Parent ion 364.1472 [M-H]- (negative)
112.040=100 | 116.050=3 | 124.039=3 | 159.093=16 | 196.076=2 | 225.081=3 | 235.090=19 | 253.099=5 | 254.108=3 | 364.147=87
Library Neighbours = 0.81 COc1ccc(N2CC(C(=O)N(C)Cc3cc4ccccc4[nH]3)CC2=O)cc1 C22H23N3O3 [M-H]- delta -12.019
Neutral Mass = 365.1540
Formula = C21H20FN3O2
Fragments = 159.093 C10H11N2-; 112.040 C5H6NO2-
Rdbe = 13
Groups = amide, lactam, benzene ring, indole, aryl fluoride
Smiles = c12ccccc1[nH]c(CN(C)C(=O)C1CC(=O)N(c3ccc(F)cc3)C1)c2
Name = 1-(4-fluorophenyl)-N-[(1H-indol-2-yl)methyl]-N-methyl-5-oxopyrrolidine-3-carboxamide
Instrument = Bruker timsTOF Pro 2
Collision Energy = 20 eV
Ccs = 209.0
